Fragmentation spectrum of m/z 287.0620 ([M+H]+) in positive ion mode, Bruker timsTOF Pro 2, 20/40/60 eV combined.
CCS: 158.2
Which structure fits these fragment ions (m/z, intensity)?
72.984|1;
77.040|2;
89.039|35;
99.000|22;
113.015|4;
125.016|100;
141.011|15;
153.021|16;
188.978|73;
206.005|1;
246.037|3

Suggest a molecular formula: C12H15ClN2O2S
What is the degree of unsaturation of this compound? 6
SMILES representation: O=S(=O)(NC(CC)CC#N)c1ccc(C)cc1Cl
